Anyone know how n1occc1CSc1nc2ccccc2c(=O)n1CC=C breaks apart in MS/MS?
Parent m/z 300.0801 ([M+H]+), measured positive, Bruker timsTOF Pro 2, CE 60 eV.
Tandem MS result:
**+++ (above 30% of base peak)** 203.028 / 90.034 / 145.040 / 119.037 / 162.001 / 77.039 / 120.044
**++ (5-30%)** 134.006 / 130.029 / 130.065 / 115.055 / 116.054 / 147.055 / 132.045 / 102.034 / 104.049 / 92.049 / 117.045 / 198.066 / 131.061
